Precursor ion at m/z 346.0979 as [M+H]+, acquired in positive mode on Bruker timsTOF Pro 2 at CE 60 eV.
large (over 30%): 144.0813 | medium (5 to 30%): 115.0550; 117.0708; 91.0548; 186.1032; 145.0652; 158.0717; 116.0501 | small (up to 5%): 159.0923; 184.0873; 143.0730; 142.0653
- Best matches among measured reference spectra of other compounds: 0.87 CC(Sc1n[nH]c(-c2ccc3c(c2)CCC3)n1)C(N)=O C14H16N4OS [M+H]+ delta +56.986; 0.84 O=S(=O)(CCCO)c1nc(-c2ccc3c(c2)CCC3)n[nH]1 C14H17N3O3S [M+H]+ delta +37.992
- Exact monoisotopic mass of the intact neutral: 345.0896
- Which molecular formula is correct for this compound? C15H15N5O3S
- Diagnostic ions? 91.0548 = benzyl/tropylium
- Note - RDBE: 11
- Present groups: sulfone; benzene ring
- Library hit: 3-({[3-(2,3-dihydro-1H-inden-5-yl)-1H-1,2,4-triazol-5-yl]sulfonyl}methyl)-5-methyl-1,2,4-oxadiazole
- Enter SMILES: C1Cc2ccc(-c3n[nH]c(S(=O)(=O)Cc4noc(C)n4)n3)cc2C1
